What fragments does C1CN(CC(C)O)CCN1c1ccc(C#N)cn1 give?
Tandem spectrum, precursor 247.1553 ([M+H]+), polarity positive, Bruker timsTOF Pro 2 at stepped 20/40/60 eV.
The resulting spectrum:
strong (>30%): 146.072 247.156 172.088 103.030
medium (5-30%): 119.061 102.092 76.020
weak (<5%): 229.146
Collision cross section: 163.1
